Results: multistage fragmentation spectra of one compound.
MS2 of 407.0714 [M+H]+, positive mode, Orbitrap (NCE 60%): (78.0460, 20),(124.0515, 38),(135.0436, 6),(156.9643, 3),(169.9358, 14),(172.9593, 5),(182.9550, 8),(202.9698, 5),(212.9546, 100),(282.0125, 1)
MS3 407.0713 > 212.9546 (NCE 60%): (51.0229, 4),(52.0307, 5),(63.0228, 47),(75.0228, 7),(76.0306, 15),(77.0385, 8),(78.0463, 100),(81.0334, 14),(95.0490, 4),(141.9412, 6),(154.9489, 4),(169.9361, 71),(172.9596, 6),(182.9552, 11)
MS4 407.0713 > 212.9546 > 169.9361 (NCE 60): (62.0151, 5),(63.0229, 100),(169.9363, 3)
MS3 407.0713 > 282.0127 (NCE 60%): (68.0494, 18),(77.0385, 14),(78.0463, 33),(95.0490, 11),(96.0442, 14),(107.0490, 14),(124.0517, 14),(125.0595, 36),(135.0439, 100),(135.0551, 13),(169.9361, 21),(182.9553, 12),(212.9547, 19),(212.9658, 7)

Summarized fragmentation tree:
C17H20BrN4O3+ -(C9H14N4O)-> C8H6BrO2+ -(C2H3O)-> C6H3BrO+
C17H20BrN4O3+ -(C5H7N3O)-> C12H13BrNO2+
Which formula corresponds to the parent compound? C17H19BrN4O3
Best-matching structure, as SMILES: O(C)c1ccc(Br)c(C(=O)N2CCC(n3cc(NC(C)=O)cn3)C2)c1
Structure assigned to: N-{1-[1-(2-bromo-5-methoxybenzoyl)pyrrolidin-3-yl]-1H-pyrazol-4-yl}acetamide
